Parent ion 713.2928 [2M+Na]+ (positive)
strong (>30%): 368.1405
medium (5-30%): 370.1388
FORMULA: C18H23N3O2S
FRAGMENTS: 368.1405 C18H23N3NaO2S+
INSTRUMENT: Bruker timsTOF Pro 2
COLLISION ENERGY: 60 eV
CCS: 252.8
